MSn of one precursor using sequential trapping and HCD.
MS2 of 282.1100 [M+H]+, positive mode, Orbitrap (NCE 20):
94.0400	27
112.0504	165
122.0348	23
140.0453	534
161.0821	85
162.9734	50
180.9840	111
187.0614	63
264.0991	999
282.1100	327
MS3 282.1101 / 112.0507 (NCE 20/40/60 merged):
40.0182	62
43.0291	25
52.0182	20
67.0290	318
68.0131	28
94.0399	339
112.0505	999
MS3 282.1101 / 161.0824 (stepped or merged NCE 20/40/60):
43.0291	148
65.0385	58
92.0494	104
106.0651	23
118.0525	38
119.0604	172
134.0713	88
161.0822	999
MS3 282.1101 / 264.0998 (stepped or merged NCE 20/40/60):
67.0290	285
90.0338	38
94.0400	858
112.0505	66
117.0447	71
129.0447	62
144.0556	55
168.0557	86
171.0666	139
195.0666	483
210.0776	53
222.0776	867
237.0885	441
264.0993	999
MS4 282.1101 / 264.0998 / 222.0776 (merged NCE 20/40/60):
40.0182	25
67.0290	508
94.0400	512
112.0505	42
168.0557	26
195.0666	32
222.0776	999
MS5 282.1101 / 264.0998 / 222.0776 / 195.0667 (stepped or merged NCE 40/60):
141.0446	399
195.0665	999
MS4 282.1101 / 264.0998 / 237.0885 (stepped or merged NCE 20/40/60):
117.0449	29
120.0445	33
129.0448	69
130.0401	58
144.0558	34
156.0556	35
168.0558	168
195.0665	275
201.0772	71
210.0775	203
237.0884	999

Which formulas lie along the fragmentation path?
C13H12N7O+, minus C5H3N3O gives C8H9N4+
C13H12N7O+, minus H2O gives C13H10N7+, minus CH2N2 gives C12H8N5+, minus CHN gives C11H7N4+
C13H12N7O+, minus H2O gives C13H10N7+, minus CHN gives C12H9N6+
Formula: C13H11N7O
Smiles: c1cnc(N)c(C(=O)Nc2ccccc2-c2ncn[nH]2)n1
